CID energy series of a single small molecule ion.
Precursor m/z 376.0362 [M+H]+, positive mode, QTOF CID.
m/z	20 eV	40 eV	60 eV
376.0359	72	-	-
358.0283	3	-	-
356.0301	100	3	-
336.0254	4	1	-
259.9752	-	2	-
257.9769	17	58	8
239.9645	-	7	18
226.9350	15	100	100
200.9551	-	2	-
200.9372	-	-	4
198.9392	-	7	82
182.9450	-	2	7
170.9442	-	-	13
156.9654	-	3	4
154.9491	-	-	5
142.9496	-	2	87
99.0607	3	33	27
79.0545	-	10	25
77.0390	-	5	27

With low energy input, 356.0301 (C15H16BrFNO3+) is the prominent product ion; with high energy input, 226.9350 (C8H4BrO3+) is.
formula	C15H16BrF2NO3
smiles	CN(C(=O)c1cc(Br)cc(C(=O)O)c1)C1CCC(F)(F)CC1
name	3-bromo-5-[(4,4-difluorocyclohexyl)(methyl)carbamoyl]benzoic acid
